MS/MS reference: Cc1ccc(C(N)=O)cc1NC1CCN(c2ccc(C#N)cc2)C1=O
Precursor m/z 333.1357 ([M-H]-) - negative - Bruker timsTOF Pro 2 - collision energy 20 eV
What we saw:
117.046 41 C7H5N2-
159.057 5 C9H7N2O-
175.088 86 C10H11N2O-
185.073 9 C11H9N2O-
188.059 32 C10H8N2O2-
203.084 100 C11H11N2O2-
215.082 61 C12H11N2O2-
333.136 74 C19H17N4O2-
